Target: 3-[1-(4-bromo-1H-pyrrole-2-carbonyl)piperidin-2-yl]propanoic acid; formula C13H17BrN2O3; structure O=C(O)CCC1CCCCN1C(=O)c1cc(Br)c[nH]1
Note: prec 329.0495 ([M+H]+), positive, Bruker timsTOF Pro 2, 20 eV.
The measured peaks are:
m/z 158.119  999 | 140.108  441 | 329.050  122 | 171.940  54
CCS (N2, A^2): 165.7
